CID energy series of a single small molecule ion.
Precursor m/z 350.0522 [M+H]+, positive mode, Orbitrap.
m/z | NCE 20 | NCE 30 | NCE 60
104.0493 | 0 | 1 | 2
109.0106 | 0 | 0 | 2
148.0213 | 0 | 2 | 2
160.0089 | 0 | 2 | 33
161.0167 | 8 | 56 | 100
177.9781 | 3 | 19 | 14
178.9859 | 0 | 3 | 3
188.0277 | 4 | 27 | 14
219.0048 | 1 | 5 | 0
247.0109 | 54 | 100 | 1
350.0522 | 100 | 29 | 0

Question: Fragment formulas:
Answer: 247.0109 C10H7N4S2+
Question: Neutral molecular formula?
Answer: C17H11N5S2
Question: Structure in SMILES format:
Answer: c1ccc(C2=Nn3c(nnc3-c3nc4ccccc4s3)SC2)cc1
Question: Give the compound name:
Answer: 2-(6-Phenyl-7H-1,2,4-triazolo[3,4-b][1,3,4]thiadiazin-3-yl)-1,3- benzothiazole
